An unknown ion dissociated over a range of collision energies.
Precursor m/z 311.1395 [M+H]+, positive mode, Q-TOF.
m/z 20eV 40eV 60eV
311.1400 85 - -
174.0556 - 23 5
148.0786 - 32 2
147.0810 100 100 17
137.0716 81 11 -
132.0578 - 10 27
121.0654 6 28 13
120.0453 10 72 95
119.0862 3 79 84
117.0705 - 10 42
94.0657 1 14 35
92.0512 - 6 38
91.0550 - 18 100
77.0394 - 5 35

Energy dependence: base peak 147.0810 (C10H11O+) at low CE -> 91.0550 (C7H7+) at high CE.
fragments: 174.0556 C10H8NO2+, 148.0786 C9H10NO+, 147.0810 C10H11O+, 137.0716 C7H9N2O+, 132.0578 C9H8O+, 121.0654 C8H9O+, 120.0453 C7H6NO+, 119.0862 C9H11+
formula: C18H18N2O3
smiles: Cc1ccc2c(c1)CCC(C(=O)Nc1ccc(C(N)=O)cc1)O2
name: N-(4-carbamoylphenyl)-6-methyl-3,4-dihydro-2H-1-benzopyran-2-carboxamide
